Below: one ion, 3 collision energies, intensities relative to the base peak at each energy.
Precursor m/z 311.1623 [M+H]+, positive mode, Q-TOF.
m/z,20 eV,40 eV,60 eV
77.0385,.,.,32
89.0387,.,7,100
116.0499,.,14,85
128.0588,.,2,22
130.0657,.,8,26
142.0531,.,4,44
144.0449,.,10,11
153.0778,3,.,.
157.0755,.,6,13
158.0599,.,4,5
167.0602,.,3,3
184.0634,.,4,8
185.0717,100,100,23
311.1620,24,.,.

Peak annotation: 185.0717 C11H9N2O+; 157.0755 C10H9N2+; 142.0531 C9H6N2+; 77.0385 C6H5+. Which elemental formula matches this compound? C16H18N6O. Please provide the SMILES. Cc1cc(C(=O)N(C)Cc2ncnn2C)nn1-c1ccccc1. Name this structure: N,5-dimethyl-N-[(1-methyl-1H-1,2,4-triazol-5-yl)methyl]-1-phenyl-1H-pyrazole-3-carboxamide.
